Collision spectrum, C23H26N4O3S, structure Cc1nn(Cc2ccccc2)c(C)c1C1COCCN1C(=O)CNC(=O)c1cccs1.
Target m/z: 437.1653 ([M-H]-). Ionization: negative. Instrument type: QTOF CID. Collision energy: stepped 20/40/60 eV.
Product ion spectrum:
strong (>30%): 82.997 [C4H3S-] 165.997 [C7H4NO2S-] 184.008 437.165 [C23H25N4O3S-]
medium (5-30%): 100.004 122.007 [C6H4NS-] 136.064 [C7H8N2O-] 140.017 [C6H6NOS-] 209.038 [C9H9N2O2S-] 227.119 [C14H15N2O-] 353.161 [C19H21N4O3-]
weak (<5%): 125.037 [C5H5N2O2-]
